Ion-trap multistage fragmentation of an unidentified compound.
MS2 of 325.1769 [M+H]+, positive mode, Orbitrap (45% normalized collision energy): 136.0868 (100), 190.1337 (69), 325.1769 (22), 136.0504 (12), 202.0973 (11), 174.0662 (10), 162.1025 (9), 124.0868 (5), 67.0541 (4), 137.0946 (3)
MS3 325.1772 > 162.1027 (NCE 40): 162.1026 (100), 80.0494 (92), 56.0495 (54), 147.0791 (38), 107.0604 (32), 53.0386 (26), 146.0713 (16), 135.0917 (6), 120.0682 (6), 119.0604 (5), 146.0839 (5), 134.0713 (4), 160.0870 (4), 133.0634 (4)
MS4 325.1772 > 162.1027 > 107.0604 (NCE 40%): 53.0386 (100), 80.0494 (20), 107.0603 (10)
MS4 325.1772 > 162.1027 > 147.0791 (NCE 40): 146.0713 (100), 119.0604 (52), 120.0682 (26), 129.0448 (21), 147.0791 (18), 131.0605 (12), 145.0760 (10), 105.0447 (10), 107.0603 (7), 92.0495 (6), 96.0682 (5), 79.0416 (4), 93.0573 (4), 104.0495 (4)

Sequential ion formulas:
C17H21N6O+ -(C8H9N3O)-> C9H12N3+ -(C3H5N)-> C6H7N2+
C17H21N6O+ -(C8H9N3O)-> C9H12N3+ -(CH3)-> C8H9N3+
Chemical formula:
C17H20N6O
Which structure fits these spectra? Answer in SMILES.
CCc1cc(N2CCC(n3c(=O)[nH]c4cccnc43)CC2)ncn1
Name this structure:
3-[1-(6-ethylpyrimidin-4-yl)piperidin-4-yl]-1H,2H,3H-imidazo[4,5-b]pyridin-2-one
